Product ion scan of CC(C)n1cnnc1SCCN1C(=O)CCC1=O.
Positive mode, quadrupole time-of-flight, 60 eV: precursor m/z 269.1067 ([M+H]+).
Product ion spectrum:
**>30%** 98.060 [C5H8NO+], 126.055 [C6H8NO2+]
**5-30%** 70.066 [C4H8N+], 101.017, 102.013 [C2H4N3S+], 128.028 [C4H6N3S+]
**<5%** 72.046 [C3H6NO+], 80.049 [C5H6N+]
